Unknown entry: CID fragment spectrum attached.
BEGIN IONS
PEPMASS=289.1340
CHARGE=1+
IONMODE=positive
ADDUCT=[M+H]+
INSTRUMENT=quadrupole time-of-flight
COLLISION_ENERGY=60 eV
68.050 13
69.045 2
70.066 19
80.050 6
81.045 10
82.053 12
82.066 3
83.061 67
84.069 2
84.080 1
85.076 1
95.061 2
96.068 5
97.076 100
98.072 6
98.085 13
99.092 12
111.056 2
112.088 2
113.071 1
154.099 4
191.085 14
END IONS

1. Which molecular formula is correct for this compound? C11H20N4O3S
2. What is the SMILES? CCc1nc(CN2CCN(S(=O)(=O)CC)CC2)no1
